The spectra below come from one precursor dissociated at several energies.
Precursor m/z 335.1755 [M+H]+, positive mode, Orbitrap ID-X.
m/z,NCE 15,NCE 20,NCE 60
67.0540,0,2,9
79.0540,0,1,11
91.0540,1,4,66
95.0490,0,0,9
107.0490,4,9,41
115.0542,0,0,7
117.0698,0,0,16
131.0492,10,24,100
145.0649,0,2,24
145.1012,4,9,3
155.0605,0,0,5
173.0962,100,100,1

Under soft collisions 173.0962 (C12H13O+) leads; under hard collisions 131.0492 (C9H7O+) leads.
{"formula": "C21H22N2O2", "smiles": "N#Cc1ccc(OCCNC2CC3(CCC3)Oc3ccccc32)cc1"}
